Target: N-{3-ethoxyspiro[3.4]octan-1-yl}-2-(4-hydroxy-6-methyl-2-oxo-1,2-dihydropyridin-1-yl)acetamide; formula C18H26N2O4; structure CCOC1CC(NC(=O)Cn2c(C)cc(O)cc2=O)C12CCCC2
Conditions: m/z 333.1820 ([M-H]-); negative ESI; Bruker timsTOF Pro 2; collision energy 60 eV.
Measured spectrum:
```
(96.0449,1.000)
(164.0353,0.594)
(122.0246,0.389)
(136.0404,0.384)
(124.0403,0.335)
(94.0652,0.203)
(94.0291,0.190)
(138.0565,0.117)
```
CCS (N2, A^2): 195.1
